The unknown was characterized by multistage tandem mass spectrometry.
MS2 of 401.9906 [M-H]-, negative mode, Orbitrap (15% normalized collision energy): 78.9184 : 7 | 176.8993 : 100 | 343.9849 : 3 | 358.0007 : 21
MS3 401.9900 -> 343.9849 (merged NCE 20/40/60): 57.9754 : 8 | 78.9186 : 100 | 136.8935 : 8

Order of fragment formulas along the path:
C17H13BrN3O2S- -(C2H2O2)-> C15H11BrN3S-
{"formula": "C17H14BrN3O2S", "name": "Lesinurad", "smiles": "O=C(O)CSc1nnc(Br)n1-c1ccc(C2CC2)c2ccccc12"}
